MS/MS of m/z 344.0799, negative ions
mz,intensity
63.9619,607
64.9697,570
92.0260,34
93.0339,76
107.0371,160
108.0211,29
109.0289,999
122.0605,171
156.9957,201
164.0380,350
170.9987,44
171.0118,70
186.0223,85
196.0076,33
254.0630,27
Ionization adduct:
[M-H]-
Which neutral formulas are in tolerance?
C8H17F5N3O4P (-1.5 ppm), C9H17ClF5N3O3 (-2.0 ppm), C8H18ClFN7O3P (-2.8 ppm), C14H19NO7S (-3.0 ppm), C15H15ClF3N3O (+4.6 ppm); 41 CHNOPSFCl formulas within 5 ppm
Write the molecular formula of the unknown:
C14H19NO7S
Output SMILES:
COc1cc(S(=O)(=O)NC2CCCOC2)cc(C(=O)O)c1OC
Instrument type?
Orbitrap ID-X
Energy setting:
NCE 60%
